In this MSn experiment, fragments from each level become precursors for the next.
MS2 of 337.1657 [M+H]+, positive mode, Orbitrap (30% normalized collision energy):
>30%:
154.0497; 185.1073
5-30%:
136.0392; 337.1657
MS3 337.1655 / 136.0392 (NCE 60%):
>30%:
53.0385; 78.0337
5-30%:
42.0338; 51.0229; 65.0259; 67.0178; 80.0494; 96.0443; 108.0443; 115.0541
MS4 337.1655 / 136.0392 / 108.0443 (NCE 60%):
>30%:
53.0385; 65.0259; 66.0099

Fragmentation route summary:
C19H21N4O2+, minus C12H15N3 gives C7H6NO2+, minus CO gives C6H6NO+
Formula	C19H20N4O2
Smiles	Cn1cc(-c2ccc(CCNC(=O)c3cccn(C)c3=O)cc2)cn1
Name	1-methyl-N-{2-[4-(1-methyl-1H-pyrazol-4-yl)phenyl]ethyl}-2-oxo-1,2-dihydropyridine-3-carboxamide
